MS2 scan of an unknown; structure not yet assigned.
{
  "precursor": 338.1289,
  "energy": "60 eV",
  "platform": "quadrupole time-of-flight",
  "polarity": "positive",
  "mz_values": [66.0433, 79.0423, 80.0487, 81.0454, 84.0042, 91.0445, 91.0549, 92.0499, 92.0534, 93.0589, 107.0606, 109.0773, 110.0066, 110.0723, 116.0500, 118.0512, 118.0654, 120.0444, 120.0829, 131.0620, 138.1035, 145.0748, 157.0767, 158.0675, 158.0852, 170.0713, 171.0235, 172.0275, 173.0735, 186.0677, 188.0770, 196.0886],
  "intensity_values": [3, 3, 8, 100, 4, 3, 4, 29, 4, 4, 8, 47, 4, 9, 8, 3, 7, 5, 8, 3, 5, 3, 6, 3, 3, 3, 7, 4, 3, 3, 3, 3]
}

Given [M+H]+, one obtains M = 338.1289 - 1.0073 = 337.1216 Da.
formula_candidates=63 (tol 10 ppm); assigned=C14H19N5O3S; error=+2.3 ppm; rdbe=8
Assign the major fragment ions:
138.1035 C7H12N3+, loss of C7H8N2O3S
120.0444 C7H6NO+, loss of C7H14N4O2S
110.0723 C5H8N3+, loss of C9H12N2O3S
109.0773 C6H9N2+, loss of C8H11N3O3S
107.0606 C6H7N2+, loss of C8H13N3O3S
93.0589 C6H7N+, loss of C8H13N4O3S
92.0499 C6H6N+, loss of C8H14N4O3S
81.0454 C4H5N2+, loss of C10H15N3O3S
80.0487 C5H6N+, loss of C9H14N4O3S
Substructure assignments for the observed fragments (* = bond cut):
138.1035 *N(C)Cc1cnn(CC)c1
120.0444 *C(=O)c1cc(*)cnc1C
110.0723 *N(C)Cc1cnn(*)c1
109.0773 *Cc1cnn(CC)c1
The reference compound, CCn1cc(CN(C)C(=O)c2cc(S(N)(=O)=O)cnc2C)cn1, has the formula C14H19N5O3S.
